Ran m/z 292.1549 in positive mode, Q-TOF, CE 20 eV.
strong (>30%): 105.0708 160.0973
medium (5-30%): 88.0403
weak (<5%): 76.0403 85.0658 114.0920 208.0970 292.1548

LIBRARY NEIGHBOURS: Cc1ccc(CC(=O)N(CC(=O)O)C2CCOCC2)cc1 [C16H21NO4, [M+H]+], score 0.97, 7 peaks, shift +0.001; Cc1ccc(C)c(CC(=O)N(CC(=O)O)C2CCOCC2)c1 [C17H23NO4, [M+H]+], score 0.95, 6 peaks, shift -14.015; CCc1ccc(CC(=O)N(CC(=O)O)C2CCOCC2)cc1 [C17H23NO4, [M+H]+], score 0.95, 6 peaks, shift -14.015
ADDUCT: [M+H]+
NEUTRAL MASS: 291.1471
FORMULA: C16H21NO4
PRECURSOR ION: C16H22NO4+
NAME: 2-[2-(3-methylphenyl)-N-(oxan-4-yl)acetamido]acetic acid
SMILES: Cc1cccc(CC(=O)N(CC(=O)O)C2CCOCC2)c1
